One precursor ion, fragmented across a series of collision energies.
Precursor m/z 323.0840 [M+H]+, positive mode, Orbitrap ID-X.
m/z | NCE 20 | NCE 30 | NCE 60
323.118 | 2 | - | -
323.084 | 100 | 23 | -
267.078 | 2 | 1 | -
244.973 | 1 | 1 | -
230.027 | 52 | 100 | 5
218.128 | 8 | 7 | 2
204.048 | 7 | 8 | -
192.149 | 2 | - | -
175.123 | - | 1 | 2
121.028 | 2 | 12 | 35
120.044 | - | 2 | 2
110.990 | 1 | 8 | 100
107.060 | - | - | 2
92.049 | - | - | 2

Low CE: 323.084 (C18H15N2O2S+) most intense. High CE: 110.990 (C5H3OS+) most intense.
What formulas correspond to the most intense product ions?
230.027 C12H8NO2S+; 110.990 C5H3OS+
Give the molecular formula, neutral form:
C18H14N2O2S
Connectivity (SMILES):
O=C(Nc1ccccc1)c1ccc(NC(=O)c2cccs2)cc1
Any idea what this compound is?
N-[4-(phenylcarbamoyl)phenyl]thiophene-2-carboxamide
